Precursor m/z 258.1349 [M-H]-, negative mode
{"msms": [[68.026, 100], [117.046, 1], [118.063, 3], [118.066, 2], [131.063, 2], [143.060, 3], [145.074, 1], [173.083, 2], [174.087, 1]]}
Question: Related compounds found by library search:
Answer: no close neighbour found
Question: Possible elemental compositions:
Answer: C8H17F4N5 (+0.6 ppm), C12H21NO5 (+0.8 ppm), C13H25NS2 (-2.6 ppm), C13H17N5O (-4.4 ppm), C10H18FN5O2 (-8.8 ppm); 6 CHNOPSFCl formulas within 10 ppm
Question: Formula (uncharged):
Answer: C13H17N5O
Question: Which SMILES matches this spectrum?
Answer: CC(CN)C(=O)Nc1cccc(Cn2cncn2)c1
Question: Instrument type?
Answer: Bruker timsTOF Pro 2
Question: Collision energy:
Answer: 60 eV
Question: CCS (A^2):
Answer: 165.2
